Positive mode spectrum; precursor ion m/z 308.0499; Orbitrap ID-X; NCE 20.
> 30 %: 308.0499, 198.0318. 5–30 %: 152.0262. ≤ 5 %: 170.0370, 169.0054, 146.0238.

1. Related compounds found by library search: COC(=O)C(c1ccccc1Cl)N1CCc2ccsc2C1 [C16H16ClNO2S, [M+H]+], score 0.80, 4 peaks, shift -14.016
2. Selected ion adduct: [M+H]+
3. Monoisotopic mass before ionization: 307.0434
4. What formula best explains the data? C15H14ClNO2S
5. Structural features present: carboxylic acid, tertiary amine, benzene ring, thiophene, aryl chloride
6. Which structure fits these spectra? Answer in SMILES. O=C(O)C(c1ccccc1Cl)N1CCc2sccc2C1
7. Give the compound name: clopidogrel carboxylic acid
